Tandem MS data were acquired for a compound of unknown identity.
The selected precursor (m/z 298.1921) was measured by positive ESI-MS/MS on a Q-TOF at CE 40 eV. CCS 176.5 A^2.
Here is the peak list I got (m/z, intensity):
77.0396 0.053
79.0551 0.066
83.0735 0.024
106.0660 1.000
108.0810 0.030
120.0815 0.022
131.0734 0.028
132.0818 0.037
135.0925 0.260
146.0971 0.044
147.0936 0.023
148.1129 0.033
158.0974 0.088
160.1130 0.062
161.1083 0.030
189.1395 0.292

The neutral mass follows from [M+H]+ as 298.1921 - 1.0073 = 297.1848 Da.
Even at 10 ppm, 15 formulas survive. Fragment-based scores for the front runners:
C15H24FN3O2 -1.5 ppm, 96%
C18H23N3O +2.4 ppm, 99%
C11H20FN9 +7.6 ppm, 99%
C15H27N3OS -9.0 ppm, 95%
Fragments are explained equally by C18H23N3O and C11H20FN9; identified formula C18H23N3O (+2.4 ppm, RDBE 9).
Key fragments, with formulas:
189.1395 C12H17N2+, loss of C6H7NO
158.0974 C11H12N+, loss of C7H12N2O
135.0925 C8H11N2+, loss of C10H13NO
106.0660 C7H8N+, loss of C11H16N2O
79.0551 C6H7+, loss of C12H17N3O
The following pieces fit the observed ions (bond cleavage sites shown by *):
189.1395 *C1CCN(Cc2ccc(C)cn2)CC1
106.0660 *Cc1ccc(C)cn1
The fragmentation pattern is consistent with Cc1ccc(CN2CCC(Oc3ncccc3C)CC2)nc1, formula C18H23N3O.
